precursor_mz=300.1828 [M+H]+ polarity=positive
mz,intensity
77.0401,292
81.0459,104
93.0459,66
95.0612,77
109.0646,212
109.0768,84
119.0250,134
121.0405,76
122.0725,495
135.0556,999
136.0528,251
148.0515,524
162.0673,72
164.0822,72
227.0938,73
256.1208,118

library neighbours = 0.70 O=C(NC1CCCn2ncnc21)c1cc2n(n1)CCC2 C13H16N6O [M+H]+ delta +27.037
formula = C16H21N5O
fragments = 256.1208 C13H14N5O+; 148.0515 C7H6N3O+; 136.0528 C6H6N3O+; 135.0556 C7H7N2O+; 122.0725 C6H8N3+; 119.0250 C6H3N2O+; 109.0768 C6H9N2+; 81.0459 C4H5N2+
smiles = CCN(CC)c1ccc(NC(=O)c2cc(C3CC3)[nH]n2)cn1
instrument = Bruker timsTOF Pro 2
collision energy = 60 eV
ccs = 180.8
